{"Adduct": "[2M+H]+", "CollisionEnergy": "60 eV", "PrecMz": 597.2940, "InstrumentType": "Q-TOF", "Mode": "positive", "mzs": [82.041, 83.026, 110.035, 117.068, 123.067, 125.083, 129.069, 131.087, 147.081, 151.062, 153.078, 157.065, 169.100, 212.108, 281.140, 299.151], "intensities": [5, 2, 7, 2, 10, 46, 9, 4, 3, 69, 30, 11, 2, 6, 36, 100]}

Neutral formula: C16H18N4O2. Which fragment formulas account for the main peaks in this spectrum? 299.151 C16H19N4O2+, 281.140 C16H17N4O+, 157.065 C11H9O+, 153.078 C6H9N4O+, 151.062 C6H7N4O+, 129.069 C10H9+, 125.083 C5H9N4+, 123.067 C5H7N4+. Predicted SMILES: C1CC(O)(C(=O)N2CCn3cnnc3C2)Cc2ccccc21. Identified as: 2-{5H,6H,7H,8H-[1,2,4]triazolo[4,3-a]pyrazine-7-carbonyl}-1,2,3,4-tetrahydronaphthalen-2-ol.
